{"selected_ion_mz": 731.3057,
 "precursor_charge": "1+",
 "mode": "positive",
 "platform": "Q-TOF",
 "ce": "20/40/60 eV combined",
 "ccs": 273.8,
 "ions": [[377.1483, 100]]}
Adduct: [2M+Na]+
Neutral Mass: 354.1580
Formula: C20H22N2O4
Rdbe: 11
